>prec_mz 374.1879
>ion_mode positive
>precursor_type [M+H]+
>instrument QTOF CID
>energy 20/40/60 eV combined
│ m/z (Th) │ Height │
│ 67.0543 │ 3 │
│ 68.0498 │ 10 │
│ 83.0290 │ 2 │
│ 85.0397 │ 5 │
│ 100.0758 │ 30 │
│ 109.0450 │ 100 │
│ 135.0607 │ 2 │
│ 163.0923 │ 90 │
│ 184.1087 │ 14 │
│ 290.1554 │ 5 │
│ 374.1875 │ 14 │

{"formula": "C20H24FN3O3", "smiles": "C1CCCC1(C(=O)N1CC(OC)CC1c1nnc(C)o1)c1cccc(F)c1"}
